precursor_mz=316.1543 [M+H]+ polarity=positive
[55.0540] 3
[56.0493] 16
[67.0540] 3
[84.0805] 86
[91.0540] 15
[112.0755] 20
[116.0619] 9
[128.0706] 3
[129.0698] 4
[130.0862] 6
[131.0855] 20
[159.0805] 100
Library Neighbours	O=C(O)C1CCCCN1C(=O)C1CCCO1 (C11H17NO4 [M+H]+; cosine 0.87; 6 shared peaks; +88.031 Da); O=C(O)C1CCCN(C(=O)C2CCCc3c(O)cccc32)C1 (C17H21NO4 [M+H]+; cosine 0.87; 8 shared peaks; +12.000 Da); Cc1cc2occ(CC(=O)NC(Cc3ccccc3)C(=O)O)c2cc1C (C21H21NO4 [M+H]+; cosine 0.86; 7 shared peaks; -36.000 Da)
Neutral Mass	315.1471
Candidate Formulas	C18H21NO4 (-0.1 ppm), C10H25N3O6S (+2.0 ppm), C12H22N5O3P (+3.2 ppm); 18 CHNOPSFCl formulas within 5 ppm
Formula	C18H21NO4
Fragments	159.0805 C11H11O+, 112.0755 C6H10NO+, 84.0805 C5H10N+
Diagnostic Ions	84.0805 = tetrahydropyridinium (piperidine type)
Smiles	Cc1ccc2c(CC(=O)N3CCCC(C(=O)O)C3)coc2c1C
Instrument	Orbitrap ID-X
Collision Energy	NCE 60
